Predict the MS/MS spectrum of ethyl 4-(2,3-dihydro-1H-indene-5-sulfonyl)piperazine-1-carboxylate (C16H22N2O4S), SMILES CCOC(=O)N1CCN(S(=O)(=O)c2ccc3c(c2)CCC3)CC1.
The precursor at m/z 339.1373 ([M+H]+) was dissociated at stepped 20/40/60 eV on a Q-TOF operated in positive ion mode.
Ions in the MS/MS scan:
77.038 , 11 C6H5+
101.038 , 8 C8H5+
103.019 , 11
105.070 , 17 C8H9+
121.030 , 18
128.051 , 8
128.054 , 15
130.065 , 40
149.024 , 57
149.038 , 10 C4H9N2O2S+
156.083 , 17
173.108 , 73
174.091 , 100
175.099 , 20
192.066 , 48
339.134 , 64
